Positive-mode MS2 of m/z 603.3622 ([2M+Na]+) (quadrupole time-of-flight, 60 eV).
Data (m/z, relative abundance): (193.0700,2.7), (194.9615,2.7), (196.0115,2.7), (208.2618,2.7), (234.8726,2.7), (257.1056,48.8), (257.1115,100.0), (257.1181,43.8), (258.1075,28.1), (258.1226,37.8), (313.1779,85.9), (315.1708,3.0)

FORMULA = C14H22N6O
FRAGMENTS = 257.1115 C10H14N6NaO+
GROUPS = amide, pyrazole
SMILES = CCc1c(C(=O)NC(C)c2nc[nH]n2)cnn1C(C)(C)C
